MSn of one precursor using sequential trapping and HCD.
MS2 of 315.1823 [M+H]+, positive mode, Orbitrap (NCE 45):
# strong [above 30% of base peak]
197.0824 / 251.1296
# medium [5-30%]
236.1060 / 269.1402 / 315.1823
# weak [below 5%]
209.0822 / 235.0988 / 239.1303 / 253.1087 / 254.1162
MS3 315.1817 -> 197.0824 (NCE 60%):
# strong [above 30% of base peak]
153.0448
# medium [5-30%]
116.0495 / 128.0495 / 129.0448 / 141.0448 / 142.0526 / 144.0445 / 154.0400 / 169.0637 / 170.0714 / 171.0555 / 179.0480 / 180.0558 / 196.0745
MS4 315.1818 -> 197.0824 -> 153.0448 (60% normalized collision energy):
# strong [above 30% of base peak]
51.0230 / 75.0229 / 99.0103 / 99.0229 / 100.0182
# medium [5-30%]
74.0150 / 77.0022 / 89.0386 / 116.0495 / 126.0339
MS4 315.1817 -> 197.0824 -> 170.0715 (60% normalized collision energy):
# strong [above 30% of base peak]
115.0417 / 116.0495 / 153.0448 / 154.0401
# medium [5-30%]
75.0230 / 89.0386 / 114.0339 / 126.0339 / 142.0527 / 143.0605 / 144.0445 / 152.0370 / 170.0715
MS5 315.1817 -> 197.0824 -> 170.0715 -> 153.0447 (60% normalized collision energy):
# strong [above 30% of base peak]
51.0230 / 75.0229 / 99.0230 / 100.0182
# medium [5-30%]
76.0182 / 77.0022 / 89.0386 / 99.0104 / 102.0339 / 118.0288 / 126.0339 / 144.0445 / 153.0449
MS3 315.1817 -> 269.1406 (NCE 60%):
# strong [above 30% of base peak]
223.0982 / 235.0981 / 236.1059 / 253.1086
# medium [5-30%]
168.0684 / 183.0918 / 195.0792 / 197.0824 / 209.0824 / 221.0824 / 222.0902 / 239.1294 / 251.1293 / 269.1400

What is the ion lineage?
C17H23N4O2+ -(C6H14O2)-> C11H9N4+ -(CH4N2)-> C10H5N2+
C17H23N4O2+ -(C6H14O2)-> C11H9N4+ -(CHN)-> C10H8N3+ -(H3N)-> C10H5N2+
C17H23N4O2+ -(C2H6O)-> C15H17N4O+
What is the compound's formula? C17H22N4O2. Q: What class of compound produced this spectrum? Imidazoquinolines. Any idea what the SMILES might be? CCOCc1nc2c(N)nc3ccccc3c2n1CC(C)(C)O.
